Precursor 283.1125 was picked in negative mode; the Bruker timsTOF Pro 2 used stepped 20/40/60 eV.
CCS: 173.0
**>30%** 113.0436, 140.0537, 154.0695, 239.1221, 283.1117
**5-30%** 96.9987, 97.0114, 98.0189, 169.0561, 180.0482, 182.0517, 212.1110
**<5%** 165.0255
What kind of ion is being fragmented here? [M-H]-. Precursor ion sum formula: C13H19N2O3S-. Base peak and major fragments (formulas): 239.1221 C12H19N2OS-; 182.0517 C8H10N2OS-; 180.0482 C9H10NOS-; 169.0561 C8H11NOS-; 140.0537 C7H10NS-. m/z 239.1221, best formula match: C12H19N2OS-. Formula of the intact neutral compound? C13H20N2O3S. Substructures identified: carboxylic acid, amide, thiazole. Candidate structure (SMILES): CCCN(CC(=O)O)C(=O)c1scnc1C(C)(C)C.
